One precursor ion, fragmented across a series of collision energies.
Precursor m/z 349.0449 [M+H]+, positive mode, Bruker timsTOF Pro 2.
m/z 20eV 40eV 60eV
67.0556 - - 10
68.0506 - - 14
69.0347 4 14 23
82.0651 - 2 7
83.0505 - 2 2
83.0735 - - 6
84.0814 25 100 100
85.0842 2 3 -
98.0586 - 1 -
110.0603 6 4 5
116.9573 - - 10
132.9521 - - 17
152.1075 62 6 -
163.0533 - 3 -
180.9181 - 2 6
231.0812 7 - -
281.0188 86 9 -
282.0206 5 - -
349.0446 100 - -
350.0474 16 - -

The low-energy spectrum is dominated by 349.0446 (C13H18ClN2O3S2+), the high-energy spectrum by 84.0814 (C5H10N+).
Which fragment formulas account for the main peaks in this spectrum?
281.0188 C9H14ClN2O2S2+; 152.1075 C9H14NO+; 84.0814 C5H10N+; 69.0347 C4H5O+; 68.0506 C4H6N+
From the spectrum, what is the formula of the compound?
C13H17ClN2O3S2
Give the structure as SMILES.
O=C(C1CC1)N1CCC(NS(=O)(=O)c2sccc2Cl)CC1
Give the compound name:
3-chloro-N-(1-cyclopropanecarbonylpiperidin-4-yl)thiophene-2-sulfonamide
